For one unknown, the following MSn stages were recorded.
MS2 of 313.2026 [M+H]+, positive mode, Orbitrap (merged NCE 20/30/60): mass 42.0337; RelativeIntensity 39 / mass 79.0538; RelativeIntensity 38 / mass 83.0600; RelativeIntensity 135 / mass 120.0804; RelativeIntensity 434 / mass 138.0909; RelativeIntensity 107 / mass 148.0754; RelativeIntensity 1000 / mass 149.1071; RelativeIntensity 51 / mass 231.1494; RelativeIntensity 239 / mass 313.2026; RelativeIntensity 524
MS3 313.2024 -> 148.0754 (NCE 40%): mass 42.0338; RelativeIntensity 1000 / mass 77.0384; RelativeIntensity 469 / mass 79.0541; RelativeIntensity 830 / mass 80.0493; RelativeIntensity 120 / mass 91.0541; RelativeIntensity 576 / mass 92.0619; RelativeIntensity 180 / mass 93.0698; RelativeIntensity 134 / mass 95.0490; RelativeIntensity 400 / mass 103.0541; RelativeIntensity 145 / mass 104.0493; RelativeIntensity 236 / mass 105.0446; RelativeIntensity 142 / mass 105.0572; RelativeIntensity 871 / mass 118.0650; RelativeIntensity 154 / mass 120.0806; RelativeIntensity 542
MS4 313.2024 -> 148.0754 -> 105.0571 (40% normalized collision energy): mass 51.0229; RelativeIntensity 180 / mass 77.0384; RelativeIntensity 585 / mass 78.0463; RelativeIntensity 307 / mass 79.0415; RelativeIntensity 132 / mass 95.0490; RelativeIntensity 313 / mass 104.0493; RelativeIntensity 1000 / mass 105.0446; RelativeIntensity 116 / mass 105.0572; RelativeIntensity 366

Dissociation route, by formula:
C18H25N4O+ -(C9H15N3)-> C9H10NO+ -(C2H3O)-> C7H7N+
Q: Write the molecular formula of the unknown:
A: C18H24N4O
Q: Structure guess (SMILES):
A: CN(C)c1cccc(C(=O)N2CCCCC2c2ccnn2C)c1
